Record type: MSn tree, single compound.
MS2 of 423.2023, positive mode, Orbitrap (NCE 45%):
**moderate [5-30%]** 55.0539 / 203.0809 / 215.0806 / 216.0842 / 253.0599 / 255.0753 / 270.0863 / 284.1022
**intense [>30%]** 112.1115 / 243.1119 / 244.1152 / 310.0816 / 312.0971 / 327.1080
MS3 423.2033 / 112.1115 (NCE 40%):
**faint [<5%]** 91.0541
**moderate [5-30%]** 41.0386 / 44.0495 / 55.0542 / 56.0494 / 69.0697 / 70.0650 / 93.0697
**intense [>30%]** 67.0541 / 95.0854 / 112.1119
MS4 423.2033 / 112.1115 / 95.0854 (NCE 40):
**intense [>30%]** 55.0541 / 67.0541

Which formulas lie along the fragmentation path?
C23H27N4O4+, minus C16H13N3O4 gives C7H14N+, minus H3N gives C7H11+
Adduct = [M+H]+
Formula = C23H26N4O4
Name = N-CYCLOHEPTYL-1-(4-METHOXYPHENYL)-3-METHYL-2,4-DIOXO-1H,2H,3H,4H-PYRIDO[2,3-D]PYRIMIDINE-6-CARBOXAMIDE
Smiles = COc1ccc(-n2c(=O)n(C)c(=O)c3cc(C(=O)NC4CCCCCC4)cnc32)cc1
